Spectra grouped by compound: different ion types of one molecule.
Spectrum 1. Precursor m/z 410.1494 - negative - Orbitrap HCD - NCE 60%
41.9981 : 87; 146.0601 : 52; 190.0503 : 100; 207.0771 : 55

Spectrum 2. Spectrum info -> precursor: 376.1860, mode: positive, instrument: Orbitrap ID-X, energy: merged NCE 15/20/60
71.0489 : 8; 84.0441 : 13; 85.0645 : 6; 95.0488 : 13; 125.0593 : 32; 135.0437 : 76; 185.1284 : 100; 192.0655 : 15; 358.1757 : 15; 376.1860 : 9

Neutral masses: 375.1800 from 410.1494 as [M+Cl]-, 375.1787 from 376.1860 as [M+H]+.
Formula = C19H25N3O5
Fragments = from the [M+H]+ precursor, 358.1757 C19H24N3O4+, 192.0655 C10H10NO3+, 185.1284 C9H17N2O2+, 135.0437 C8H7O2+, 125.0593 C7H9O2+
Smiles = COc1cccc(C(=O)NCC(=O)NC2CCC(=O)NC2C2CCCO2)c1
